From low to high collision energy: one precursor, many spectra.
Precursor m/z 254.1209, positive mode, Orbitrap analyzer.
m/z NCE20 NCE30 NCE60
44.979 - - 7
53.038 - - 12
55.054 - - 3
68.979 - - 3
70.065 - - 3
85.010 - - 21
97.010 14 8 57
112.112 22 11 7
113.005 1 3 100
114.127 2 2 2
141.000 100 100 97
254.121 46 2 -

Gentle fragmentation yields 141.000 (C6H5O2S+) as the main ion, while stronger fragmentation makes 113.005 (C5H5OS+) the main ion.
{"adduct": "[M+H]+", "fragments": "141.000 C6H5O2S+, 113.005 C5H5OS+, 112.112 C7H14N+, 97.010 C5H5S+, 85.010 C4H5S+, 53.038 C4H5+", "formula": "C13H19NO2S", "smiles": "CC1CCCC(C)N1Cc1ccc(C(=O)O)s1"}
